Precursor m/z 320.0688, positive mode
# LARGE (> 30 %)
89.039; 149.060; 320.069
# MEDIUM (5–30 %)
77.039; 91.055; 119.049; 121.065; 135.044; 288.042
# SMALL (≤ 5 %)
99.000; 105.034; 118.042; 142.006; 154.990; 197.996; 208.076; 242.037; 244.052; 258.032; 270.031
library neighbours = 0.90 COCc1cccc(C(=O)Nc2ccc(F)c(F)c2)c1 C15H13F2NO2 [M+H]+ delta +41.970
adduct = [M+H]+
formula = C16H14ClNO4
fragments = 288.042 C15H11ClNO3+; 149.060 C9H9O2+; 89.039 C7H5+
groups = carboxylic acid; amide; methoxy; benzene ring; aryl chloride
smiles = Clc1cc(NC(=O)c2cccc(COC)c2)ccc1C(=O)O
name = 2-chloro-4-[3-(methoxymethyl)benzamido]benzoic acid
instrument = Bruker timsTOF Pro 2
collision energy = stepped 20/40/60 eV
ccs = 250.4
